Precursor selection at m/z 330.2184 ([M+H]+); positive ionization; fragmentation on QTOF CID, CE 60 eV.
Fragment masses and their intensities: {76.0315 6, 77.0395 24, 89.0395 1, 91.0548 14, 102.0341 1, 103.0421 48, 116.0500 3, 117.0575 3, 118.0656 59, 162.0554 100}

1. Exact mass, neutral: 329.2103
2. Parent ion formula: C19H28N3O2+
3. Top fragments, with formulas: 162.0554 C9H8NO2+, 118.0656 C8H8N+, 103.0421 C7H5N+, 91.0548 C7H7+, 77.0395 C6H5+
4. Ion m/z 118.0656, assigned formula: C8H8N+
5. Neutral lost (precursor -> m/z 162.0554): C10H20N2
6. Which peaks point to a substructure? 91.0548 = benzyl/tropylium; 77.0395 = phenyl
7. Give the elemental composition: C19H27N3O2
8. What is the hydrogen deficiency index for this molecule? 8
9. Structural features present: tertiary amine, benzene ring, piperazine
10. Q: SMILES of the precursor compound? CN1CCN(Cc2ccc3c(c2)oc(=O)n3C)C2(CCCCC2)C1
